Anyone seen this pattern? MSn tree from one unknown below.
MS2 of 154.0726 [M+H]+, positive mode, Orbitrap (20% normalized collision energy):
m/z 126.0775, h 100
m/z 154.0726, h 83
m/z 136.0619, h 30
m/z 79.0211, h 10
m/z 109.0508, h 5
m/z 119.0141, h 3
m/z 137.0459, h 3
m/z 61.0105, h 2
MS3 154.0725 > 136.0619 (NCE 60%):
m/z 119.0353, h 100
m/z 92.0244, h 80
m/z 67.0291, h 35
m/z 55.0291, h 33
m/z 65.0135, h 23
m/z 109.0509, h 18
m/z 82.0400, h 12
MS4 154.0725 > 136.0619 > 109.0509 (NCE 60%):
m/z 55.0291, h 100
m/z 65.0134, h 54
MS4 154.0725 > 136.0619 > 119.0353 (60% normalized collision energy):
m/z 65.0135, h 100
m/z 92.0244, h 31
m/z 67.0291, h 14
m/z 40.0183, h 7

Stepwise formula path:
C5H8N5O+ -(H2O)-> C5H6N5+ -(CHN)-> C4H5N4+
C5H8N5O+ -(H2O)-> C5H6N5+ -(H3N)-> C5H3N4+
Q: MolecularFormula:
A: C5H7N5O
Q: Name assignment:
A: FAPy-adenine
Q: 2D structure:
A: Nc1ncnc(N)c1NC=O
